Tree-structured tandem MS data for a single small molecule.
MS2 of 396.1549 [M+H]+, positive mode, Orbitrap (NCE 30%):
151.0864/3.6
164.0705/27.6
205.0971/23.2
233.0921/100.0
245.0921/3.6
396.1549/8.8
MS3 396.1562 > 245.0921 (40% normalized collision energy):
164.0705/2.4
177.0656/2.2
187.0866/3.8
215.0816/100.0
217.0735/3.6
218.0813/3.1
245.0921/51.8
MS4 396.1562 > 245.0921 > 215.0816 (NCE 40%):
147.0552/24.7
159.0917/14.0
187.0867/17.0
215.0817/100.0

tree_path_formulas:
C21H22N3O5+ -(C8H9NO2)-> C13H13N2O3+ -(CH2O)-> C12H11N2O2+
Provide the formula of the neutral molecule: C21H21N3O5. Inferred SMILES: O=C(Nc1cnc2c(c1)COCC2)C1CC(=O)N(c2ccc3c(c2)OCCO3)C1. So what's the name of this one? 1-(2,3-dihydro-1,4-benzodioxin-6-yl)-5-oxo-N-{5H,7H,8H-pyrano[4,3-b]pyridin-3-yl}pyrrolidine-3-carboxamide.
